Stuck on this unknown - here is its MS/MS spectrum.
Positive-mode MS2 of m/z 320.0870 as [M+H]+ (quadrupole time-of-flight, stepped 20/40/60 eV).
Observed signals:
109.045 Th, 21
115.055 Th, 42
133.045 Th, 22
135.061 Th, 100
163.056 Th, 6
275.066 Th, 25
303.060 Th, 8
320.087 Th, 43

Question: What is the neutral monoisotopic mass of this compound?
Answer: 319.0791
Question: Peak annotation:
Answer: 275.066 C14H12FN2OS+; 135.061 C9H8F+; 133.045 C9H6F+
Question: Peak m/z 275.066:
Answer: C14H12FN2OS+
Question: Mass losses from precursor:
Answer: CH3NO (formamide (or NH3 + CO)) to 275.066
Question: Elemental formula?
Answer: C15H14FN3O2S
Question: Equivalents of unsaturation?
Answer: 10
Question: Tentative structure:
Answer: NC(=O)Cc1csc(NC(=O)C2(c3ccc(F)cc3)CC2)n1
